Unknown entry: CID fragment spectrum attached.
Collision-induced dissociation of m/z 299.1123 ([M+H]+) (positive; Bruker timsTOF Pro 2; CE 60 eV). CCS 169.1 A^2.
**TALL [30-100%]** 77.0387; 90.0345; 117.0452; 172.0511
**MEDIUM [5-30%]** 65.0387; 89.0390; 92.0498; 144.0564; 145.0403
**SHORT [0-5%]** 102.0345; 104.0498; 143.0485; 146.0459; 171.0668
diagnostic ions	77.0387 = phenyl
formula	C13H13F3N4O
rdbe	8
groups	amide; benzene ring; trifluoromethyl
smiles	CCC(NC(=O)c1ncn(-c2ccccc2)n1)C(F)(F)F
